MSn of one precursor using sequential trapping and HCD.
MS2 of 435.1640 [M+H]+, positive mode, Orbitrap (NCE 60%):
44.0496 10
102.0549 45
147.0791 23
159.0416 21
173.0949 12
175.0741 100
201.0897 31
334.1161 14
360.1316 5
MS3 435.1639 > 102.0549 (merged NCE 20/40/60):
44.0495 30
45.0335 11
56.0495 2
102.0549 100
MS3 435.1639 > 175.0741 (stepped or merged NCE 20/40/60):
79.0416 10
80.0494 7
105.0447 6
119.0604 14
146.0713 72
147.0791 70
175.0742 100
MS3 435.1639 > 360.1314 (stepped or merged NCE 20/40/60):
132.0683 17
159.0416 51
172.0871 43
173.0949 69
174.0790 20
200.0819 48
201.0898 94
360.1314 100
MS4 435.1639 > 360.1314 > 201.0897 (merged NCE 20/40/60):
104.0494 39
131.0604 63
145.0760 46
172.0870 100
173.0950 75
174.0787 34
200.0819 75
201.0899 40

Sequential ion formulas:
C21H22F3N4O3+ -(C17H14F3N3O)-> C4H8NO2+
C21H22F3N4O3+ -(C12H13F3NO2)-> C9H9N3O+
C21H22F3N4O3+ -(C2H5NO2)-> C19H17F3N3O+ -(C8H6F3)-> C11H11N3O+
Question: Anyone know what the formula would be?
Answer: C21H21F3N4O3
Question: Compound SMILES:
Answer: Cc1nc2ccc(NCc3cccc(C(F)(F)F)c3)cc2n(CCNC(=O)CO)c1=O
